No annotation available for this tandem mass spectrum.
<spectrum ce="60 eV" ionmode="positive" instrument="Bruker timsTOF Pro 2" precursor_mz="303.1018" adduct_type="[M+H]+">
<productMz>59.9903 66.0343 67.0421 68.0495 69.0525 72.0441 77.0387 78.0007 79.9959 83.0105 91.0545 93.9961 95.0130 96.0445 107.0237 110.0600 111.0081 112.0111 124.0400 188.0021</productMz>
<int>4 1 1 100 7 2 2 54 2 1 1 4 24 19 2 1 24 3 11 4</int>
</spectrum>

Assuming [M+H]+, what neutral mass results? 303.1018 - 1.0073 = 302.0945 Da.
Taking C12H18N2O5S from the 56 candidates at 10 ppm (+2.9 ppm error, RDBE 5).
Can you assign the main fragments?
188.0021 C6H6NO4S+, loss of C6H13NO
124.0400 C6H6NO2+, loss of C6H13NO3S
96.0445 C5H6NO+, loss of C7H13NO4S
95.0130 C5H3O2+, loss of C7H16N2O3S
93.9961 CH4NO2S+, loss of C11H15NO3
78.0007 CH4NOS+, loss of C11H15NO4
68.0495 C4H6N+, loss of C8H13NO5S
Suggested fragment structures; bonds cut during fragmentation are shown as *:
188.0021 *C(=O)c1ccc(S(=O)(=O)NC)o1
124.0400 *CC1CN(C(*)=O)CCO1
96.0445 *CC1CN(*)CCO1
95.0130 *C(=O)c1ccc(*)o1
Assigned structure CCC1CN(C(=O)c2ccc(S(=O)(=O)NC)o2)CCO1; molecular formula C12H18N2O5S.
